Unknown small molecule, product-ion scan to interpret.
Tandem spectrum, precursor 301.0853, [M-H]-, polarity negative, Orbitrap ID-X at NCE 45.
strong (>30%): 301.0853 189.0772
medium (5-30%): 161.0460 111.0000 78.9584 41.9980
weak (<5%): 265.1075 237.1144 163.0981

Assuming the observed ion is [M-H]-, M is 301.0853 + 1.0073 = 302.0926 Da.
31 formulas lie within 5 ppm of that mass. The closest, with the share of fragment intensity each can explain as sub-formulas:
C13H11FN6O2 -0.6 ppm, 79%
C14H15N4O2P -2.3 ppm, 88%
C15H15ClN4O -2.9 ppm, 90%
C10H12F2N6O3 -4.4 ppm, 83%
m/z 265.1075 fits C15H13N4O- from C15H15ClN4O but has no sub-formula in C14H15N4O2P.
Top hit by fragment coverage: C15H15ClN4O [-2.9 ppm, RDBE 10]
Fragments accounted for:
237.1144 C14H13N4-, loss of CHClO
189.0772 C9H9N4O-, loss of C6H5Cl
163.0981 C8H11N4-, loss of C7H3ClO
161.0460 C7H5N4O-, loss of C8H9Cl
111.0000 C6H4Cl-, loss of C9H10N4O
41.9980 CNO-, loss of C14H14ClN3; cyanate
Thus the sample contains 3-CHLORO-N-[2-(PYRROLIDIN-1-YL)PYRIMIDIN-5-YL]BENZAMIDE (C15H15ClN4O), drawn as O=C(Nc1cnc(N2CCCC2)nc1)c1cccc(Cl)c1.
